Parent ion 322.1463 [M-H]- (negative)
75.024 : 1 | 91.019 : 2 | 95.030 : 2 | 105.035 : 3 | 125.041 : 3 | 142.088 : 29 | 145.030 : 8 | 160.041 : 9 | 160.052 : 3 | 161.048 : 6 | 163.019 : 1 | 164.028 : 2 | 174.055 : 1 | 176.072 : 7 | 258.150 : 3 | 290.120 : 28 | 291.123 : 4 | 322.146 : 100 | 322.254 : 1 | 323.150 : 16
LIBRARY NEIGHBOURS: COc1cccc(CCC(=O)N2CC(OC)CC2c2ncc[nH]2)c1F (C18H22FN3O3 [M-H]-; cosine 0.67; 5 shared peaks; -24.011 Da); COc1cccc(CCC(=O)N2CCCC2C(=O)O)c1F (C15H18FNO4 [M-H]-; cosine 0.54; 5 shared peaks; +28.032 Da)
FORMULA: C17H22FNO4
FRAGMENTS: 290.120 C16H17FNO3-; 160.041 C9H6NO2-; 142.088 C7H12NO2-
SMILES: COc1cccc(CCC(=O)N2CCC(CC(=O)O)CC2)c1F
INSTRUMENT: Bruker timsTOF Pro 2
COLLISION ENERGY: 20/40/60 eV combined
CCS: 169.9
